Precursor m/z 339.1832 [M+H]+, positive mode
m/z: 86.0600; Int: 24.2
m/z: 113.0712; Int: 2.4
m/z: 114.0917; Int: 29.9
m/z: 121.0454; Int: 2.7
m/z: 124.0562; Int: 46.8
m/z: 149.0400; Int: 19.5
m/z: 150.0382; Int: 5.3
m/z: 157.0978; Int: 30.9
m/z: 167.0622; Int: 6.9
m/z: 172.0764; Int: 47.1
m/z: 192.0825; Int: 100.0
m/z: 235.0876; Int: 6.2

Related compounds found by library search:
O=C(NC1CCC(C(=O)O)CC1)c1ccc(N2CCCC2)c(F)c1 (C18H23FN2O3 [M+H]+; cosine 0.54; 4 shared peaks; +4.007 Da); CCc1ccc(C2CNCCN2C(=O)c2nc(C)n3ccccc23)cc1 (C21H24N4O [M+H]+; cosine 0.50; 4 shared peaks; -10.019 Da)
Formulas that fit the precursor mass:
C9H23FN10OS (-0.5 ppm), C16H23FN4O3 (+1.5 ppm), C14H28FN2O4P (-3.4 ppm), C11H24ClFN8O (+4.0 ppm), C14H20F2N8 (-5.8 ppm); 38 CHNOPSFCl formulas within 10 ppm
Provide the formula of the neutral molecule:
C16H23FN4O3
Assign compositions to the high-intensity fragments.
235.0876 C12H12FN2O2+, 192.0825 C11H11FNO+, 167.0622 C8H8FN2O+, 157.0978 C7H13N2O2+, 149.0400 C9H6FO+, 124.0562 C7H7FN+, 114.0917 C6H12NO+, 86.0600 C4H8NO+
Proposed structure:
NC(=O)NC(CC(=O)NCCN1CCOCC1)c1ccccc1F
MS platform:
Bruker timsTOF Pro 2
Energy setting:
40 eV
CCS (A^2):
176.3
